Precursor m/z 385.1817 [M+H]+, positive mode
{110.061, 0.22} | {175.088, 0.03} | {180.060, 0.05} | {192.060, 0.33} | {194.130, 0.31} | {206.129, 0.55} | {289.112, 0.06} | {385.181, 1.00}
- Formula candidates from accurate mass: C19H24N6OS (+3.1 ppm), C14H30FN4O3PS (-4.2 ppm), C15H30ClFN4O2S (-4.6 ppm), C19H27F2N2O2P (-8.8 ppm); 89 CHNOPSFCl formulas within 10 ppm
- Molecular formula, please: C19H24N6OS
- Give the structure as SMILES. N1(C)C(=O)CC(CNc2nc(C)nc3scc(C)c23)C1c1cnn(C)c1C
- MS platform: Bruker timsTOF Pro 2
- CE: 20 eV
- CCS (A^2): 191.6
